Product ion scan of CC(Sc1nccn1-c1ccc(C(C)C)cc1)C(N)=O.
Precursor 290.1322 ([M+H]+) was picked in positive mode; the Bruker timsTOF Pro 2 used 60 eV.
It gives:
large: m/z 91.0545 [C7H7+]	105.0702 [C8H9+]	117.0577	118.0656	131.0858	143.0734	169.0764 [C11H9N2+]	171.0921 [C11H11N2+]	175.0330 [C9H7N2S+]	201.0486 [C11H9N2S+]	202.0552 [C11H10N2S+]	203.0634 [C11H11N2S+]	217.0792 [C12H13N2S+]	229.0794 [C13H13N2S+]
medium: m/z 71.9901 [C2H2NS+]	99.0016 [C3H3N2S+]	125.0171 [C5H5N2S+]	130.0672	177.0484 [C9H9N2S+]
